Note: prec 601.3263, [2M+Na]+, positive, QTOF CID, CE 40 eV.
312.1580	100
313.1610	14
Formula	C17H23NO3
Precursor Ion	C34H46N2NaO6+
Fragments	312.1580 C17H23NNaO3+
